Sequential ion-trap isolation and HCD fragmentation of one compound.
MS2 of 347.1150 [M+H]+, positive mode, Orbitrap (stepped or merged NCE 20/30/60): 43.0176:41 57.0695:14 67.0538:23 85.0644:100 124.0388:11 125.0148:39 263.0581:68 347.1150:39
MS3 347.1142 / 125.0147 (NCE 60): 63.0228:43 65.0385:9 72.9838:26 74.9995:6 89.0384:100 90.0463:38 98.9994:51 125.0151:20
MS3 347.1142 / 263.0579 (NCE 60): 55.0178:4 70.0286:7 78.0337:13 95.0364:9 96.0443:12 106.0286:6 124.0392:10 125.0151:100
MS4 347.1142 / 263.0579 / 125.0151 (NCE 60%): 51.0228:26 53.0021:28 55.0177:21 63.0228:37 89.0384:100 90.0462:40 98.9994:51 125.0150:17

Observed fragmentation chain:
C18H20ClN2O3+, minus C11H14N2O3 gives C7H6Cl+
C18H20ClN2O3+, minus C5H8O gives C13H12ClN2O2+, minus C6H6N2O2 gives C7H6Cl+
Neutral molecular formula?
C18H19ClN2O3
Inferred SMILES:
O=C(NCc1ccc(Cl)cc1)c1ccc(OCC2CCCO2)nc1
